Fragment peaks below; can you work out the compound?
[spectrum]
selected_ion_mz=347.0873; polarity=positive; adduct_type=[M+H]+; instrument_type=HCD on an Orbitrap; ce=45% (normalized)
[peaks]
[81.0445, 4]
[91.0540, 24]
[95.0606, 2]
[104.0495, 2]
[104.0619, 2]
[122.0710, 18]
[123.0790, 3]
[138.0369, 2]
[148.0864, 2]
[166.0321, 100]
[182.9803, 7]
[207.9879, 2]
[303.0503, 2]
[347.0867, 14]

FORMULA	C17H18N2O2S2
SMILES	COC(=O)c1c(NC(=S)NCc2ccccc2)sc2c1CCC2
